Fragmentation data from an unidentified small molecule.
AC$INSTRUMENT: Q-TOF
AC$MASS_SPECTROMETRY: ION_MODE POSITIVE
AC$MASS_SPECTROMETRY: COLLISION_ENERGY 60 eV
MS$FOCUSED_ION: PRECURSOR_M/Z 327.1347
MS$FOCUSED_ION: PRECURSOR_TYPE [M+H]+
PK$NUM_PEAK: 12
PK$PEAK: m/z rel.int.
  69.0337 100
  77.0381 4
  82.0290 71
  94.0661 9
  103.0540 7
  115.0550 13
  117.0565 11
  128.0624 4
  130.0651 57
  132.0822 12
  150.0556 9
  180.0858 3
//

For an [M+H]+ ion, the uncharged species has mass 327.1347 - 1.0073 = 326.1274 Da.
Formula: C18H18N2O4, +2.4 ppm, RDBE 11 (one of 56 candidates at 10 ppm).
Fragment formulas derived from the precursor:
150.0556 C8H8NO2+, loss of C10H11NO2
132.0822 C9H10N+, loss of C9H9NO4
130.0651 C9H8N+, loss of C9H11NO4
115.0550 C9H7+, loss of C9H12N2O4
82.0290 C4H4NO+, loss of C14H15NO3
Rough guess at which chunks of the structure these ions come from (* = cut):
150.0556 *C(=O)c1c(C)noc1C1CC1
132.0822 *C1CN(*)Cc2ccccc21
130.0651 *C1CN(*)Cc2ccccc21
82.0290 *c1onc(C)c1*
On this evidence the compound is 2-(5-cyclopropyl-3-methyl-1,2-oxazole-4-carbonyl)-1,2,3,4-tetrahydroisoquinoline-4-carboxylic acid (C18H18N2O4), SMILES Cc1noc(C2CC2)c1C(=O)N1Cc2ccccc2C(C(=O)O)C1.
